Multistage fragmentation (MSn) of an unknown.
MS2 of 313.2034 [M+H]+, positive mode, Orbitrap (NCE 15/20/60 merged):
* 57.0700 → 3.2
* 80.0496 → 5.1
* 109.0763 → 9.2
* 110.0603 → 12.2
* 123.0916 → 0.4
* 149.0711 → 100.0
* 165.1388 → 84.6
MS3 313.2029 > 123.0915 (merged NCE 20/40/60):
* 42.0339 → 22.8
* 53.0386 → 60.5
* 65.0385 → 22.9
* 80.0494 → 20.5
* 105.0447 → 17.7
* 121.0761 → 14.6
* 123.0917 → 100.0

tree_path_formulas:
C18H25N4O+ -(C11H14N2O)-> C7H11N2+
{"formula": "C18H24N4O", "smiles": "Cc1cc(NC(=O)N(Cc2ccccn2)CC(C)C)cc(C)n1"}
